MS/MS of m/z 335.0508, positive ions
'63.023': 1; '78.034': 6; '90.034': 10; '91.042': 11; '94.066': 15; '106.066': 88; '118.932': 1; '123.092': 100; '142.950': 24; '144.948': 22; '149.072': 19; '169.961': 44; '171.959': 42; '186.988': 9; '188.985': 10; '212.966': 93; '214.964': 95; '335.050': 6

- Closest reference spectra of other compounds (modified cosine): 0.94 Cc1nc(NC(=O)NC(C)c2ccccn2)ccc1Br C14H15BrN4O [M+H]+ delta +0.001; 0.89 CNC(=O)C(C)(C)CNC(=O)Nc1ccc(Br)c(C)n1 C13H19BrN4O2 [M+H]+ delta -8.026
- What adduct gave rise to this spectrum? [M+H]+
- Neutral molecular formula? C14H15BrN4O
- Exercise: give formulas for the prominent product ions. 212.966 C7H6BrN2O+; 123.092 C7H11N2+; 106.066 C7H8N+
- Annotation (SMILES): Cc1nc(NC(=O)NCCc2ccccn2)ccc1Br
- Instrument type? Bruker timsTOF Pro 2
- Energy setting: 20/40/60 eV combined
- CCS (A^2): 168.6
